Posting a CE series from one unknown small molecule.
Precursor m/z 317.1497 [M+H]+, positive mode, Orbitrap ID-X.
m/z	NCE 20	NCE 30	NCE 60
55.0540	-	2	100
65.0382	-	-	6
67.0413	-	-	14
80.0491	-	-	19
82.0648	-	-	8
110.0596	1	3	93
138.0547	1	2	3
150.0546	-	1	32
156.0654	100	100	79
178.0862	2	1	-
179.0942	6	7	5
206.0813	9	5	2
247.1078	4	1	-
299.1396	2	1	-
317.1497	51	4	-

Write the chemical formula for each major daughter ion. 150.0546 C8H8NO2+, 110.0596 C6H8NO+, 80.0491 C5H6N+, 67.0413 C4H5N+. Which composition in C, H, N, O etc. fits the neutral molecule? C17H20N2O4. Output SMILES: CCCc1nc(C(=O)N2CC(C)Oc3ccc(OC)cc32)co1.
